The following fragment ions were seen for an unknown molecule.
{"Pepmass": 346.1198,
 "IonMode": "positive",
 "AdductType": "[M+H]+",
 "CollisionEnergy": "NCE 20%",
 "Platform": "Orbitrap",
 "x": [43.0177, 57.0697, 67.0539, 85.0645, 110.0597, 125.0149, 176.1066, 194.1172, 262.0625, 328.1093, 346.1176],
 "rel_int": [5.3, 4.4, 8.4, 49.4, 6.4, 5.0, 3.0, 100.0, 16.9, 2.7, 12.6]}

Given [M+H]+, one obtains M = 346.1198 - 1.0073 = 345.1125 Da.
Taking C19H20ClNO3 from the 41 candidates at 5 ppm (-1.9 ppm error, RDBE 10).
With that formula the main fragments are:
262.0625 C14H13ClNO2+, loss of C5H8O
194.1172 C11H16NO2+, loss of C8H5ClO
125.0149 C7H6Cl+, loss of C12H15NO3; chlorobenzyl
110.0597 C6H8NO+, loss of C13H13ClO2
85.0645 C5H9O+, loss of C14H12ClNO2
67.0539 C5H7+, loss of C14H14ClNO3
43.0177 C2H3O+, loss of C17H18ClNO2
Suggested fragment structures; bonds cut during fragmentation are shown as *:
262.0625 *Oc1ccccc1NC(=O)Cc1ccc(Cl)cc1
194.1172 *Nc1ccccc1OCC1CCCO1
125.0149 *Cc1ccc(Cl)cc1
110.0597 *Nc1ccccc1O*
This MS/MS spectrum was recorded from c1(Cl)ccc(CC(=O)Nc2ccccc2OCC2CCCO2)cc1, which has the formula C19H20ClNO3.
